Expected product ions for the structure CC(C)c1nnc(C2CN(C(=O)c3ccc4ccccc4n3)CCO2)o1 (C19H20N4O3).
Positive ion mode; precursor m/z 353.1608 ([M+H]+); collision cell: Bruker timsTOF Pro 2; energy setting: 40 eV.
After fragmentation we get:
{"peakList": [[128.0500, 100, "C9H6N+"], [155.0607, 6, "C10H7N2+"], [156.0446, 6, "C10H6NO+"], [199.0874, 12, "C12H11N2O+"], [241.0974, 3, "C14H13N2O2+"]]}
Collision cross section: 182.1
